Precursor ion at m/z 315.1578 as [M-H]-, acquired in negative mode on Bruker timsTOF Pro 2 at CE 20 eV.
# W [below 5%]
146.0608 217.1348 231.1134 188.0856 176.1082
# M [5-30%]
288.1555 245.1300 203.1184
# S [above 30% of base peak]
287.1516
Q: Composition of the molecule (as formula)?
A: C15H20N6O2
Q: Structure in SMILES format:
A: CCC(C)NC(=O)c1ccc(CNC(=O)Cn2cnnn2)cc1
